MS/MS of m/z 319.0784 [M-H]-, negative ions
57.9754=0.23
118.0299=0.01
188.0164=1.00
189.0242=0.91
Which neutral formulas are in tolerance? C10H22FO6PS (-0.6 ppm), C10H14F2N6O2S (-3.2 ppm), C16H12N6S (+3.9 ppm), C12H17F5O2S (-4.0 ppm); 40 CHNOPSFCl formulas within 5 ppm
MolecularFormula: C16H12N6S
Predicted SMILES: c1ccc2[nH]c(CSc3n[nH]c4nc5ccccc5n34)nc2c1
MS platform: Orbitrap ID-X
CE: NCE 30
